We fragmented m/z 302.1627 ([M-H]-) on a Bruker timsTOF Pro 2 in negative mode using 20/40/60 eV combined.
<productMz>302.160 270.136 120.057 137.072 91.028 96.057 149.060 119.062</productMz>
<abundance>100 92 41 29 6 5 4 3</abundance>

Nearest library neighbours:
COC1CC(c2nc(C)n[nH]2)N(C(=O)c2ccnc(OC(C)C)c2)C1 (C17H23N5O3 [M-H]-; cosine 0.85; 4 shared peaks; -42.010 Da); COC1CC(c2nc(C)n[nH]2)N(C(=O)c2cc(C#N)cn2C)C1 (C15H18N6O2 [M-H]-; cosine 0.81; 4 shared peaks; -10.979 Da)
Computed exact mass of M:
303.1695
Possible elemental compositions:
C15H21N5O2 (+1.5 ppm), C10H24F3N5S (-1.6 ppm), C12H25ClF3N3 (+3.5 ppm), C10H21F4N5O (+5.8 ppm), C12H25N5O2S (-9.6 ppm); 14 CHNOPSFCl formulas within 10 ppm
Proposed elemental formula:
C15H21N5O2
Fragment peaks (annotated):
270.136 C14H16N5O-; 137.072 C7H9N2O-; 120.057 C6H6N3-; 119.062 C7H7N2-; 96.057 C4H6N3-
Proper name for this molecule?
5-[(2S,4R)-1-(1,5-dimethyl-1H-pyrrole-2-carbonyl)-4-methoxypyrrolidin-2-yl]-3-methyl-1H-1,2,4-triazole
Enter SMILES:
COC1CC(c2nc(C)n[nH]2)N(C(=O)c2ccc(C)n2C)C1
